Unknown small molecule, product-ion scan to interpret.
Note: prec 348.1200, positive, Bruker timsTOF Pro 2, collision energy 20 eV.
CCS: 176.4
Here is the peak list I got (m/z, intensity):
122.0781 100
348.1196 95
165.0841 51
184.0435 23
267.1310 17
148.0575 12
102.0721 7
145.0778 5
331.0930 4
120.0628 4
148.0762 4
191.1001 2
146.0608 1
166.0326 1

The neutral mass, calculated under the [M+H]+ assumption, is 348.1200 - 1.0073 = 347.1127 Da.
75 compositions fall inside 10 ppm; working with C14H19F2N3O3S (+3.5 ppm; RDBE 6).
Fragment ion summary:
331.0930 C14H17F2N2O3S+, loss of ammonia (H3N)
267.1310 C14H17F2N2O+, loss of H3NO2S
165.0841 C6H11F2N2O+, loss of C8H9NO2S
148.0762 C9H10NO+, loss of C5H10F2N2O2S
148.0575 C6H8F2NO+, loss of C8H12N2O2S
145.0778 C6H10FN2O+, loss of C8H10FNO2S
122.0781 C5H10F2N+, loss of C9H10N2O3S
120.0628 C5H8F2N+, loss of C9H12N2O3S
102.0721 C5H9FN+, loss of C9H11FN2O3S
Proposed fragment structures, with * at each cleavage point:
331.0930 *S(=O)(=O)c1cccc(C(C)NC(=O)N2CCCC2C(F)F)c1
267.1310 *c1cccc(C(C)NC(=O)N2CCCC2C(F)F)c1
165.0841 *NC(=O)N1CCCC1C(F)F
148.0762 *C(=O)NC(C)c1cccc(*)c1
Spectrum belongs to (2S)-2-(difluoromethyl)-N-[1-(3-sulfamoylphenyl)ethyl]pyrrolidine-1-carboxamide (C14H19F2N3O3S); structure given as CC(NC(=O)N1CCCC1C(F)F)c1cccc(S(N)(=O)=O)c1.
